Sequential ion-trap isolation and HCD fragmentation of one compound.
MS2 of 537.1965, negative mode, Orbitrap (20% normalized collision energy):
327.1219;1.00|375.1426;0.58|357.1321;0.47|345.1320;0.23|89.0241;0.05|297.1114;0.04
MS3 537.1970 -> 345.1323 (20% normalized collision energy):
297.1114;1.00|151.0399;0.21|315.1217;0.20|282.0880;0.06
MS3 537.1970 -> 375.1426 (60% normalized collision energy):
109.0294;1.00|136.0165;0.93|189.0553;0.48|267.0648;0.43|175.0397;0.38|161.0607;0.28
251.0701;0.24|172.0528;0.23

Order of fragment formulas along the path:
C26H33O12- -(C7H12O6)-> C19H21O6-
C26H33O12- -(C6H10O5)-> C20H23O7-
What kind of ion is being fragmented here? [M-H]-
Neutral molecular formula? C26H34O12
Name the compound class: Lignan glycosides
Predicted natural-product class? Shikimates and Phenylpropanoids; Lignans; Furanoid lignans
Molecular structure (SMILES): O1CC(C(O)c2ccc(O)c(OC)c2)C(CO)C1c1ccc(OC2OC(CO)C(O)C(O)C2O)c(OC)c1
Which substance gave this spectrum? challenge-125
Producer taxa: Saussurea laniceps
